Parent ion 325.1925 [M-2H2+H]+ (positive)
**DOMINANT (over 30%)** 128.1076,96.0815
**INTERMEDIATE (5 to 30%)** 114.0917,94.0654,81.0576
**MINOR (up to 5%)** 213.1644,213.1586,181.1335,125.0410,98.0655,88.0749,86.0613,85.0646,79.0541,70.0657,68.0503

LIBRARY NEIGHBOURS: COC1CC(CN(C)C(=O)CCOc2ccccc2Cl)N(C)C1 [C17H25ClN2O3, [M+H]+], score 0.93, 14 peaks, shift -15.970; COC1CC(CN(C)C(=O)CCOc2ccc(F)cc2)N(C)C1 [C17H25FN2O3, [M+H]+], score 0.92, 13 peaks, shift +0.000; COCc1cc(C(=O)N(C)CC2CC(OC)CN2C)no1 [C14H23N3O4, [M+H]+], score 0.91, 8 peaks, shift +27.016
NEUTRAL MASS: 328.2151
FORMULA: C20H28N2O2
SMILES: CC(CC(=O)N(C)c1ccccc1)NC1C2CCOC2C12CCC2
NAME: N-methyl-3-({4-oxaspiro[bicyclo[3.2.0]heptane-6,1'-cyclobutan]-7-yl}amino)-N-phenylbutanamide
INSTRUMENT: Bruker timsTOF Pro 2
COLLISION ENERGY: 40 eV
CCS: 174.9
